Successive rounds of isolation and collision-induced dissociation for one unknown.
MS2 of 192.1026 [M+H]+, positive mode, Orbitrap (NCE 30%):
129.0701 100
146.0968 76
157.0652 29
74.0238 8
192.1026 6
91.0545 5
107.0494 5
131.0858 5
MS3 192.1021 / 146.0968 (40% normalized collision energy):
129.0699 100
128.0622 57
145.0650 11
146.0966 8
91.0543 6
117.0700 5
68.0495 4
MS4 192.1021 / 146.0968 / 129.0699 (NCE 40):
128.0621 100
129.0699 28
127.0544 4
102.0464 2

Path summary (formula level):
C11H14NO2+, minus CH2O2 gives C10H12N+, minus H3N gives C10H9+
1. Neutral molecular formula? C11H13NO2
2. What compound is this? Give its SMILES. c1cccc(C2CCC(C(=O)O)N2)c1
